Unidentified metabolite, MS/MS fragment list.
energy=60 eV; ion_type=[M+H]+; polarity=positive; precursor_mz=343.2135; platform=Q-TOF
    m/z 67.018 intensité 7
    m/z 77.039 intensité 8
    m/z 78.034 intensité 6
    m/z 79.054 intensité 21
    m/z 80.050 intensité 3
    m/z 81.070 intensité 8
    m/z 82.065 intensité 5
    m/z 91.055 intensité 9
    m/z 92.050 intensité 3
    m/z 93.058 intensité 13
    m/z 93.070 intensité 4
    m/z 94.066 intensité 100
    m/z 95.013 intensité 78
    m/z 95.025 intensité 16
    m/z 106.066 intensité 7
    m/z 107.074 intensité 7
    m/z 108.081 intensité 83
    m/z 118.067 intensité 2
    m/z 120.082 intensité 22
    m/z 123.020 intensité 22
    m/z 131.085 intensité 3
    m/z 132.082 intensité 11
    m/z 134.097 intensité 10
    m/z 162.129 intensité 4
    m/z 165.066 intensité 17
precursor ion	C19H27N4O2+
formula	C19H26N4O2
rdbe	9
groups	amide
name	6-[2-(1-methyl-1H-pyrrol-2-yl)azepane-1-carbonyl]-2-propyl-2,3-dihydropyridazin-3-one
smiles	CCCn1nc(C(=O)N2CCCCCC2c2cccn2C)ccc1=O
